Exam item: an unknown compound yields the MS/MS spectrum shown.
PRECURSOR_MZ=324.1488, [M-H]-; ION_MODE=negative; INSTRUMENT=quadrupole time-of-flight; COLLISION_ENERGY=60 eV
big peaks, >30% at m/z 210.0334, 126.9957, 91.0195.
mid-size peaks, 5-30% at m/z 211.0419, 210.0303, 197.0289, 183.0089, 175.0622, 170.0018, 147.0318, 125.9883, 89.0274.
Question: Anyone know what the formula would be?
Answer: C16H24ClN3O2
Question: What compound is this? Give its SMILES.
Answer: N(CC(C)CN1CCN(C)CC1)C(=O)c1ccc(Cl)cc1O
Question: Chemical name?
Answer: 4-chloro-2-hydroxy-N-[2-methyl-3-(4-methylpiperazin-1-yl)propyl]benzamide
